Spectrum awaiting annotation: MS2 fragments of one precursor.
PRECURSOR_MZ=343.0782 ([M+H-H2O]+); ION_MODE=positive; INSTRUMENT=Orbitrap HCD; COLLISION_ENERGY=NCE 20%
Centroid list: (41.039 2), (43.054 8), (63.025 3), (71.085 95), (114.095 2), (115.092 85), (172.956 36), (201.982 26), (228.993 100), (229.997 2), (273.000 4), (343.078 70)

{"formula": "C14H19BCl2N2O4", "smiles": "CC(C)CC(NC(=O)CNC(=O)c1cc(Cl)ccc1Cl)B(O)O", "name": "Ixazomib"}
